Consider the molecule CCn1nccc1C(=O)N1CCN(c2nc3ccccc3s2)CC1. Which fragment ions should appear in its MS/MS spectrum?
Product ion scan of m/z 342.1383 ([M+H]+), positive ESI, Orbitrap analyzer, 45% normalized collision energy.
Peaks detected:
major: [123.0548 [C6H7N2O+]]
moderate: [95.0235 [C4H3N2O+], 113.0341]
minor: [342.1381 [C17H20N5OS+]]
